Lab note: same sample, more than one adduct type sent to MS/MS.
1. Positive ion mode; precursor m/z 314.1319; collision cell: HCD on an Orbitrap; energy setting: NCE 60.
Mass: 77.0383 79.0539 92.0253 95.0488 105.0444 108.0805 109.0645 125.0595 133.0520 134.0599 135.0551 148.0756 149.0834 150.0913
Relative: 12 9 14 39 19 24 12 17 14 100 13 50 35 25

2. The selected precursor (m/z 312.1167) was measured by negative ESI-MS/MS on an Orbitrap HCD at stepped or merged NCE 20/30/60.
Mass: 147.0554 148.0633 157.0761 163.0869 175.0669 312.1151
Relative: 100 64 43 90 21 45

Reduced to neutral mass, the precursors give 313.1246 from 314.1319 as [M+H]+, 313.1240 from 312.1167 as [M-H]-.
FORMULA: C17H19N3OS
FRAGMENTS: from the [M-H]- precursor, 163.0869 C9H11N2O-, 148.0633 C8H8N2O-, 147.0554 C8H7N2O-
SMILES: COc1ccc(C(C)=NNC(=S)Nc2cccc(C)c2)cc1
